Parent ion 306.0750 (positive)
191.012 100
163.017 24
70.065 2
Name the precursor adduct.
[M+H]+
Monoisotopic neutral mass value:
305.0675
What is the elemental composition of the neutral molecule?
C13H11F4NO3
Q: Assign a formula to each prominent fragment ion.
191.012 C8H3F4O+; 163.017 C7H3F4+
What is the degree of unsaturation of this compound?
7
Detected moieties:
carboxylic acid; amide; benzene ring; pyrrolidine; trifluoromethyl; aryl fluoride
Suggested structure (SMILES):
O=C(O)C1CCCN1C(=O)c1cc(F)cc(C(F)(F)F)c1
Instrument:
Bruker timsTOF Pro 2
Collision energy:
40 eV
Collision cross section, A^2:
162.5
